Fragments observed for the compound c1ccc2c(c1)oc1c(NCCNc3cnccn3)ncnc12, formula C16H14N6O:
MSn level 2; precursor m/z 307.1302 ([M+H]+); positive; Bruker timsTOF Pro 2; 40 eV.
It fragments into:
m/z, norm. int.
79.0292, 5
95.0605, 12
122.0718, 89
132.0451, 5
159.0555, 7
169.0403, 4
185.0713, 5
186.0672, 100
212.0827, 25
Ion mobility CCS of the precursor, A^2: 169.5
